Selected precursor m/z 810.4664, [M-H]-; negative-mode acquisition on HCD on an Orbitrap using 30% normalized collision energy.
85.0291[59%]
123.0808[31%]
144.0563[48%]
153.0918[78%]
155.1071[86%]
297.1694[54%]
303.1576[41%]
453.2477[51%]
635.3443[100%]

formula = C43H65N5O10
fragments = 635.3443 C35H47N4O7-, 453.2477 C24H37O8-, 144.0563 C8H6N3-, 85.0291 C4H5O2-
smiles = CCC1OC(=O)C(C)C(=O)C(C)C(OC2OC(C)CC(N(C)C)C2O)C(C)(OC)CC(C)C(=O)C(C)C2N(CCCCn3cnc(-c4cccnc4)c3)C(=O)OC12C
name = Telithromycin
